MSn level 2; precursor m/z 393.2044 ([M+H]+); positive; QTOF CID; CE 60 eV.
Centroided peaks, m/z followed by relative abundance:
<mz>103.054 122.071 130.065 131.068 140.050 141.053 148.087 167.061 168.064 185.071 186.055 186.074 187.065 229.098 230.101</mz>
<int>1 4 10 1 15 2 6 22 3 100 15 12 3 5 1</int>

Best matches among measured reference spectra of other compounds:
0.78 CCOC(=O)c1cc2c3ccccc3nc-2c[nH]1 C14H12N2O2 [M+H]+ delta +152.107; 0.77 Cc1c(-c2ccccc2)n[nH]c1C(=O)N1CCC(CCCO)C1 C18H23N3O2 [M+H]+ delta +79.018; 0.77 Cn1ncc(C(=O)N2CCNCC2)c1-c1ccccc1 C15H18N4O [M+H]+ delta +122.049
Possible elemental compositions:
C21H24N6O2 (+2.7 ppm), C14H29FN8S2 (+7.8 ppm), C14H31ClF2N4O4 (-7.8 ppm), C15H29ClN6O4 (+8.3 ppm), C21H29FN2O2S (+9.6 ppm); 85 CHNOPSFCl formulas within 10 ppm
Formula:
C21H24N6O2
What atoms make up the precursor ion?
C21H25N6O2+
Major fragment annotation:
229.098 C13H13N2O2+, 186.055 C11H8NO2+, 185.071 C11H9N2O+, 167.061 C11H7N2+, 148.087 C8H10N3+, 140.050 C10H6N+, 130.065 C9H8N+, 122.071 C6H8N3+
Structure, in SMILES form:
Cc1c(C(=O)NCCN2CCN(c3ncccn3)CC2)c(O)nc2ccccc12
